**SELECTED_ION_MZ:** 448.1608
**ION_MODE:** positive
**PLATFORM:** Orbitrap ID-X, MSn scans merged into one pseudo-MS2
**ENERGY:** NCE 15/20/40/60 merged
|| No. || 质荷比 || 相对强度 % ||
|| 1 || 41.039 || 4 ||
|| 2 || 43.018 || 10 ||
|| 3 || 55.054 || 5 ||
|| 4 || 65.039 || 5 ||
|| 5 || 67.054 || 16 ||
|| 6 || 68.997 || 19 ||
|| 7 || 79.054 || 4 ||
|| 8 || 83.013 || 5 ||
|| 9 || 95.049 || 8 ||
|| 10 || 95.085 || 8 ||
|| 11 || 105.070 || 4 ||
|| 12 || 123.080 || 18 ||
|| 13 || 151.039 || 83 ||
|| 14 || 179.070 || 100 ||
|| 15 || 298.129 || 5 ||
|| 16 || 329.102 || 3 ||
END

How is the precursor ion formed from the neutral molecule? [M+H]+. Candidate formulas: C12H27Cl2F4N7O2 (-0.9 ppm), C22H25NO9 (+1.3 ppm), C12H23F2N7O9 (+2.2 ppm), C16H26FN7O3S2 (+2.8 ppm), C14H28F2N5O5PS (+4.1 ppm); 107 CHNOPSFCl formulas within 5 ppm. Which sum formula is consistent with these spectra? C22H25NO9. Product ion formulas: 179.070 C10H11O3+, 151.039 C8H7O3+, 123.080 C8H11O+, 95.085 C7H11+, 95.049 C6H7O+, 83.013 C4H3O2+, 68.997 C3HO2+, 43.018 C2H3O+. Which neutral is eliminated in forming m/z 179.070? C12H15NO6. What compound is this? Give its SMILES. Cc1cc(OC(=O)c2c(C)c(C)c(O)c(C)c2O)cc(O)c1C(=O)NC(C(=O)O)C(C)O. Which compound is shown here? 2-[[4-(2,4-dihydroxy-3,5,6-trimethylbenzoyl)oxy-2-hydroxy-6-methylbenzoyl]amino]-3-hydroxybutanoic acid.
